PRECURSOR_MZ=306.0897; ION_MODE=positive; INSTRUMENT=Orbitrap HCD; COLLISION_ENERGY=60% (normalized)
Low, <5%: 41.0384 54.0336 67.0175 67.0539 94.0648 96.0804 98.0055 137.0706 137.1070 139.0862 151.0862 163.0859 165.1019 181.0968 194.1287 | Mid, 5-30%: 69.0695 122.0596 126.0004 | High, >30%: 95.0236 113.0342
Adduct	[M+H]+
Formula	C14H15N3O3S
Groups	carboxylic acid; amide; thiophene; pyrazole
Smiles	O=C(O)c1csc(NC(=O)c2ccn(C3CCCC3)n2)c1
